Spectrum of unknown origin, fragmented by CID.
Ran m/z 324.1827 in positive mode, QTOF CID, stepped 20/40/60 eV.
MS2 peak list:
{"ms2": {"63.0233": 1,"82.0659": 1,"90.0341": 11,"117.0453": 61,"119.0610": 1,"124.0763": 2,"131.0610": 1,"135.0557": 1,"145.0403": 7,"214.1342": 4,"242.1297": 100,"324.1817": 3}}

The [M+H]+ assignment implies a neutral mass of 324.1827 - 1.0073 = 323.1754 Da.
Q: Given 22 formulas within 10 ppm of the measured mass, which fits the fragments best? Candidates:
C10H23ClFN9 +1.6 ppm, 60%
C18H21N5O +2.5 ppm, 100%
C10H25N7O3S +4.5 ppm, 56%
C13H21F4N5 +6.5 ppm, 58%
Fragment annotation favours C18H21N5O, with a +2.5 ppm error and RDBE of 11.
Observed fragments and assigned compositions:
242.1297 C14H16N3O+, loss of C4H6N2
214.1342 C13H16N3+, loss of C5H6N2O
145.0403 C8H5N2O+, loss of C10H17N3
117.0453 C7H5N2+, loss of C11H17N3O
90.0341 C6H4N+, loss of C12H18N4O
This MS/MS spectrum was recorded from Cc1cnn(CC2CCCCN2C(=O)c2ccc(C#N)c(C)n2)c1, which has the formula C18H21N5O.
